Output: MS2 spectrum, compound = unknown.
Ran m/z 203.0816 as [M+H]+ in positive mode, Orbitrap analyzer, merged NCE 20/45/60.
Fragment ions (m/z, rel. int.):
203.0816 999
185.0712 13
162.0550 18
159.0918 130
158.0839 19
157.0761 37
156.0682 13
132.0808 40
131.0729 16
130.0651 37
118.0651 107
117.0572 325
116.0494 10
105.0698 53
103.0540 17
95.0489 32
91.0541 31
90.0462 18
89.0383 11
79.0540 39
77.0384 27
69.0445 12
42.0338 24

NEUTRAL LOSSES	CO2 (carbon dioxide) to 159.0918; CH2O2 (formic acid (or H2O + CO)) to 157.0761
FORMULA	C11H10N2O2
SMILES	Cc1cc(-n2ccnc2)ccc1C(=O)O
